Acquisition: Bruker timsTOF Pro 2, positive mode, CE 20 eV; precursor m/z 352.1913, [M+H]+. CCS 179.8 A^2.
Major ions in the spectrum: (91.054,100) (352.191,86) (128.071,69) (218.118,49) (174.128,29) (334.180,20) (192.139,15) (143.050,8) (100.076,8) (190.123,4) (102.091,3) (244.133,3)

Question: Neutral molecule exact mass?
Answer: 351.1834
Question: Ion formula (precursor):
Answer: C22H26NO3+
Question: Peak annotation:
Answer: 334.180 C22H24NO2+; 218.118 C13H16NO2+; 174.128 C12H16N+; 128.071 C6H10NO2+; 91.054 C7H7+
Question: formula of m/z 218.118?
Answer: C13H16NO2+
Question: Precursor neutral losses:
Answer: H2O (water) to 334.180
Question: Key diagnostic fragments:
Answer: 91.054 = benzyl/tropylium
Question: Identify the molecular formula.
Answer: C22H25NO3
Question: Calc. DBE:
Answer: 11
Question: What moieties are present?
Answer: amide, alcohol, benzene ring, pyrrolidine
Question: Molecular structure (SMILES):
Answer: O=C(N1CCC(COCc2ccccc2)C1)C1(O)Cc2ccccc2C1
